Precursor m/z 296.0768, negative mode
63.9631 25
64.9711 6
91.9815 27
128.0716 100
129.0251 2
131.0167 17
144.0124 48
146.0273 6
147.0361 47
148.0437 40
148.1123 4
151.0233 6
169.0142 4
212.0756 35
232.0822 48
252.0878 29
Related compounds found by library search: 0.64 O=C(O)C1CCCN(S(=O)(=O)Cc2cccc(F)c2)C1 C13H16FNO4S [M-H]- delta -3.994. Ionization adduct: [M-H]-. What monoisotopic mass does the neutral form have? 297.0846. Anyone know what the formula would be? C11H17F2NO4S. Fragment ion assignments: 147.0361 C5H9NO2S-; 144.0124 C5H6NO2S-; 128.0716 C6H10NO2-. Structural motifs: carboxylic acid, sulfonamide, piperidine. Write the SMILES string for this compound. O=C(O)C1CCCN(S(=O)(=O)CC2CC(F)(F)C2)C1. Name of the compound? 1-[(3,3-difluorocyclobutyl)methanesulfonyl]piperidine-3-carboxylic acid. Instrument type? Bruker timsTOF Pro 2. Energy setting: 40 eV. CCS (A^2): 158.4.
